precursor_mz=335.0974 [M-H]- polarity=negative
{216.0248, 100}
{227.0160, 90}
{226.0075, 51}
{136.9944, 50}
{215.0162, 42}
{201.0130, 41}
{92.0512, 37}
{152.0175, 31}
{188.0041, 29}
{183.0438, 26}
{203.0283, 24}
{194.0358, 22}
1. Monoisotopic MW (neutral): 336.1045
2. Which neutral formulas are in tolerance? C18H16N4OS (+0.6 ppm), C20H17ClN2O (+5.2 ppm), C11H21N4O4PS (+7.6 ppm); 82 CHNOPSFCl formulas within 10 ppm
3. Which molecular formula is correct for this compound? C18H16N4OS
4. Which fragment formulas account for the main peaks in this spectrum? 227.0160 C11H5N3OS-; 226.0075 C11H4N3OS-; 216.0248 C10H6N3OS-
5. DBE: 13
6. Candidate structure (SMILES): CCc1cc2c(=O)[nH]c(Cc3cnn(-c4ccccc4)c3)nc2s1
7. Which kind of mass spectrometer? Bruker timsTOF Pro 2
8. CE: 60 eV
9. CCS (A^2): 188.3
